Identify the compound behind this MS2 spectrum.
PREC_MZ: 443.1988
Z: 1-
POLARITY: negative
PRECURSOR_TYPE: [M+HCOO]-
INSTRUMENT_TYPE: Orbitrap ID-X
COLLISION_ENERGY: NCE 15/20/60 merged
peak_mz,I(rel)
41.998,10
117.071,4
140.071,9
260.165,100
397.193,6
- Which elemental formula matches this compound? C23H27FN2O3
- Elucidated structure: CCC(C(=O)NC1CCCC(OC(=O)Nc2ccc(F)cc2)C1)c1ccccc1
